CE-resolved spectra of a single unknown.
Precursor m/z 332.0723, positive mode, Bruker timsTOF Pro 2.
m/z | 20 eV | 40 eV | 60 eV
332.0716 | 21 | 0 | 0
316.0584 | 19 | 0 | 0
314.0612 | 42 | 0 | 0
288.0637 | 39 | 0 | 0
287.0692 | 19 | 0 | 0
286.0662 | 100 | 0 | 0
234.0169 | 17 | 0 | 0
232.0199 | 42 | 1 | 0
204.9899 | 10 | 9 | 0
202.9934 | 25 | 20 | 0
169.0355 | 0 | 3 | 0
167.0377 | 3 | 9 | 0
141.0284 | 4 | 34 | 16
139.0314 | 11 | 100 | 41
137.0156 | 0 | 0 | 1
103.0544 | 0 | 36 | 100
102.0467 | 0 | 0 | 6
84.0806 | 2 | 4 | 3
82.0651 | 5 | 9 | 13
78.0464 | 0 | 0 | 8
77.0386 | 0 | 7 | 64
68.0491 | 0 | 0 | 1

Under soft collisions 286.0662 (C13H17ClNO2S+) leads; under hard collisions 103.0544 (C8H7+) leads.
Question: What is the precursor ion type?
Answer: [M+H]+
Question: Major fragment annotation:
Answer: 314.0612 C14H17ClNO3S+; 286.0662 C13H17ClNO2S+; 232.0199 C9H11ClNO2S+; 202.9934 C8H8ClO2S+; 139.0314 C8H8Cl+; 103.0544 C8H7+; 82.0651 C5H8N+; 77.0386 C6H5+
Question: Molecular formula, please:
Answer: C14H18ClNO4S
Question: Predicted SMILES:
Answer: Cc1cc(S(=O)(=O)N2CCC(C(=O)O)CC2)c(C)cc1Cl
